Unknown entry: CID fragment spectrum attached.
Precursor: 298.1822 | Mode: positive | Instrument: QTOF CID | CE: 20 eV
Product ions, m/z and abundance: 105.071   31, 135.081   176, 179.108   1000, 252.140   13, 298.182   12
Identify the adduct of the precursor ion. [M+H]+. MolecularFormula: C16H24FNO3. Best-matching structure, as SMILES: FC1CC(CO)N(Cc2ccc(OC)c(COCC)c2)C1. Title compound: [(2S,4S)-1-{[3-(ethoxymethyl)-4-methoxyphenyl]methyl}-4-fluoropyrrolidin-2-yl]methanol.
